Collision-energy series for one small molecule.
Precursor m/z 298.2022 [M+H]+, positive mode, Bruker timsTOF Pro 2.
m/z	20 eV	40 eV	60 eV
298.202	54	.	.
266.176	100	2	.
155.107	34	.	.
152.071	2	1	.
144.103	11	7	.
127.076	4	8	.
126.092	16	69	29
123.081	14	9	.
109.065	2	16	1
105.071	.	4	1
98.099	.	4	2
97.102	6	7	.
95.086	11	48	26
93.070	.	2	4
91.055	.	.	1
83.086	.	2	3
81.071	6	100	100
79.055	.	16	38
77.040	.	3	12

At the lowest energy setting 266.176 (C15H24NO3+) is the base peak; at the highest, 81.071 (C6H9+) is.
Write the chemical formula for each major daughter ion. 266.176 C15H24NO3+, 155.107 C9H15O2+, 144.103 C7H14NO2+, 126.092 C7H12NO+, 123.081 C8H11O+, 109.065 C7H9O+, 95.086 C7H11+, 81.071 C6H9+
Composition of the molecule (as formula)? C16H27NO4
Structure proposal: COC1CCCC(CC(=O)NC2CCC(C(=O)O)CC2)C1
